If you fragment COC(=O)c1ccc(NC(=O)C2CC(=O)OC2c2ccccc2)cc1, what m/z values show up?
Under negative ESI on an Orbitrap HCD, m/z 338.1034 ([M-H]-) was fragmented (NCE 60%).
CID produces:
41.9980[11]
53.0028[13]
80.9976[4]
99.0082[6]
121.0290[13]
122.0242[4]
135.0320[19]
145.0527[9]
146.0367[3]
147.0445[3]
150.0554[100]
161.0601[16]
173.0475[11]
189.0550[9]
204.0657[46]
232.0607[5]
